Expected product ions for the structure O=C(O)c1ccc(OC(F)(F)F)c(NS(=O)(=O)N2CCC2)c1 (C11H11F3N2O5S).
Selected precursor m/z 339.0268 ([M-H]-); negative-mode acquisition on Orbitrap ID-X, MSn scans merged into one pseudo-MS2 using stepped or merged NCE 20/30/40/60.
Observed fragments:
| m/z | RelativeIntensity |
| :-: | :-: |
| 84.9904 | 1.000 |
| 88.0190 | 0.069 |
| 105.0219 | 0.021 |
| 121.0168 | 0.023 |
| 174.0168 | 0.441 |
| 218.0063 | 0.538 |
| 237.9789 | 0.024 |
| 281.9682 | 0.477 |
| 299.9790 | 0.262 |
| 339.0262 | 0.130 |
